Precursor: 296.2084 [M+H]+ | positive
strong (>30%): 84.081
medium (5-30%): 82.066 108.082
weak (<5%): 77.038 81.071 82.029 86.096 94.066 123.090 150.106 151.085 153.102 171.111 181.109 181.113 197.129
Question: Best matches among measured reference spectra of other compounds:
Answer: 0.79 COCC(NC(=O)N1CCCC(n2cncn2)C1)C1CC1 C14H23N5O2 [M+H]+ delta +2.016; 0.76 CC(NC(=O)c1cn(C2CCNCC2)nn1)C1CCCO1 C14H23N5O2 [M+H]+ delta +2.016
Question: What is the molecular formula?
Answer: C14H25N5O2
Question: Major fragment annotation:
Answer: 94.066 C6H8N+, 86.096 C5H12N+, 84.081 C5H10N+, 82.066 C5H8N+
Question: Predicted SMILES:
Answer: COCC(NC(=O)c1cn(C2CCNCC2)nn1)C(C)C
Question: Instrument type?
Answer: Bruker timsTOF Pro 2
Question: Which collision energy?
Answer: 40 eV
Question: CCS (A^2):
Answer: 176.1
